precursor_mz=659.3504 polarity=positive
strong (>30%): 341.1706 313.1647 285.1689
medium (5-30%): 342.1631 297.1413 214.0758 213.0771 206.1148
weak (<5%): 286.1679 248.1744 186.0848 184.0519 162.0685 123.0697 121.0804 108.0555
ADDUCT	[2M+Na]+
FORMULA	C15H22N6O2
FRAGMENTS	341.1706 C15H22N6NaO2+; 123.0697 C7H9NO+
RDBE	8
SMILES	COCCC1(C)CN(C(=O)c2nnn(-c3ccn(C)n3)c2C)C1
INSTRUMENT	Bruker timsTOF Pro 2
COLLISION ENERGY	60 eV
CCS	269.4
